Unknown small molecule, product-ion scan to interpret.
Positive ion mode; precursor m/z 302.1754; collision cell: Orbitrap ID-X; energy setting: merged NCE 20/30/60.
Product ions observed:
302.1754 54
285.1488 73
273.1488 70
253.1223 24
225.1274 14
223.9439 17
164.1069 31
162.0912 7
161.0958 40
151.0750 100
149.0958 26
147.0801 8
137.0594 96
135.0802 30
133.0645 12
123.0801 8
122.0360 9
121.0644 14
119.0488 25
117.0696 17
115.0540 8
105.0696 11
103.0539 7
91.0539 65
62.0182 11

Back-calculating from [M+H]+, 302.1754 - 1.0073 yields a neutral mass of 301.1681 Da.
At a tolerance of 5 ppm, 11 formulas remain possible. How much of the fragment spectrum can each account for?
C18H23NO3 +1.1 ppm, 93%
C11H23N7OS -1.2 ppm, 66%
C8H21F2N7O3 +2.4 ppm, 60%
C15H24FNO4 -2.7 ppm, 76%
C12H24N5O2P +4.5 ppm, 72%
Selected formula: C18H23NO3 (error +1.1 ppm, RDBE 8).
Assign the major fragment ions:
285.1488 C18H21O3+, loss of ammonia (H3N)
273.1488 C17H21O3+, loss of CH3N
151.0750 C9H11O2+, loss of C9H13NO
137.0594 C8H9O2+, loss of C10H15NO
91.0539 C7H7+, loss of C11H17NO3; benzyl/tropylium
Substructures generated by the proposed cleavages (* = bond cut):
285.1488 *CCC1=C(C(*)Cc2ccc(O)c(OC)c2)CC=C(OC)C1
273.1488 *CC1=C(C(*)Cc2ccc(O)c(OC)c2)CC=C(OC)C1
151.0750 *C(*)Cc1ccc(O)c(OC)c1
137.0594 *Cc1ccc(O)c(OC)c1
Note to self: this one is COC1=CCC2=C(CCNC2Cc2ccc(O)c(OC)c2)C1, C18H23NO3.
